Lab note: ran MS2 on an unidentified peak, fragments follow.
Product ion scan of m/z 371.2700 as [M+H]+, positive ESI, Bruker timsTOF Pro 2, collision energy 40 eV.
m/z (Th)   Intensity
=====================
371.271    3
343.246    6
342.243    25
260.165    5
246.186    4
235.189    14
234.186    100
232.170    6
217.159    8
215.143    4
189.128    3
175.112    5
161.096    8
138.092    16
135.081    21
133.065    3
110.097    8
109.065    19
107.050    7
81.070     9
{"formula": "C23H34N2O2", "smiles": "CCOc1ccc(CCC2CCN(C(=O)C3CC34CCNCC4)CC2)cc1", "name": "1-{4-[2-(4-ethoxyphenyl)ethyl]piperidine-1-carbonyl}-6-azaspiro[2.5]octane"}
